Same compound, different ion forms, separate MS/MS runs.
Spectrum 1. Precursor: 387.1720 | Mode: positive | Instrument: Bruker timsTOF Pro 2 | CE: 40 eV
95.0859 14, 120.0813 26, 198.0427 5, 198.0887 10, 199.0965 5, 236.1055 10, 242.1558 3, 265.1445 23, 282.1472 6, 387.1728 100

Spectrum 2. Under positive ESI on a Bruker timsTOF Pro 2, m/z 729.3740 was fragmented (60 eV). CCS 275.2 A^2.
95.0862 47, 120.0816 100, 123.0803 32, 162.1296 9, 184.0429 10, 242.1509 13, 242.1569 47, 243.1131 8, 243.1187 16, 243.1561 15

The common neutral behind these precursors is 364.1828 from 387.1720 as [M+Na]+, 364.1834 from 729.3740 as [2M+H]+.
Formula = C19H28N2O3S
Fragments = from the [M+Na]+ precursor, 265.1445 C16H20NNaO+; 236.1055 C14H15NNaO+; 198.0887 C11H13NNaO+; 120.0813 C8H10N+; 95.0859 C7H11+
Smiles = CC(C)NS(=O)(=O)Cc1ccccc1CNC(=O)C1CC2CCC1C2
